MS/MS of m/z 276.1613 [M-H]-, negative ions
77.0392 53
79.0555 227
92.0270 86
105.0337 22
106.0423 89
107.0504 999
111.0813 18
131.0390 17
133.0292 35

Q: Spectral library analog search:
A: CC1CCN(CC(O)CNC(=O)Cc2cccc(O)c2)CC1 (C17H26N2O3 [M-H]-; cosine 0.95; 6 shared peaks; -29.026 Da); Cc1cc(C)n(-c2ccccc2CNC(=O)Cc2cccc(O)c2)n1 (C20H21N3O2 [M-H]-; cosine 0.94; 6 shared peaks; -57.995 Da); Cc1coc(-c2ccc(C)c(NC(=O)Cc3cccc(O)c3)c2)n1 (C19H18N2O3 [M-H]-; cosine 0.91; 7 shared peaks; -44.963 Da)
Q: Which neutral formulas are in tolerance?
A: C16H23NO3 (+2.8 ppm), C11H24ClN5O (+5.9 ppm), C10H24N5O2P (+6.5 ppm), C9H20FN7O2 (+8.4 ppm), C13H27NO3S (-9.3 ppm); 9 CHNOPSFCl formulas within 10 ppm
Q: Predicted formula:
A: C16H23NO3
Q: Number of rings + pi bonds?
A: 6
Q: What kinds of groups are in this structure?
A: amide; phenol; alcohol; benzene ring
Q: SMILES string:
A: C1(C(C)(O)CNC(=O)Cc2cccc(O)c2)CCCC1
Q: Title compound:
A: N-(2-cyclopentyl-2-hydroxypropyl)-2-(3-hydroxyphenyl)acetamide
Q: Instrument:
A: Bruker timsTOF Pro 2
Q: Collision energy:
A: 60 eV
Q: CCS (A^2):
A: 169.0
